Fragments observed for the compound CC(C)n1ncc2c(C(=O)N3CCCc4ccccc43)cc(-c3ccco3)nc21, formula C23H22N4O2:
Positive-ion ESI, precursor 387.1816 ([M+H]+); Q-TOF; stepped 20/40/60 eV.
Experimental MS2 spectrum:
strong (>30%): 387.1838 [C23H23N4O2+] 345.1359 [C20H17N4O2+] 185.0592
medium (5-30%): 317.1412 [C19H17N4O+] 184.0516 [C10H6N3O+] 289.1120 [C17H13N4O+] 212.0463 [C11H6N3O2+]
weak (<5%): 132.0818 [C9H10N+]
CCS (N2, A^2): 193.9
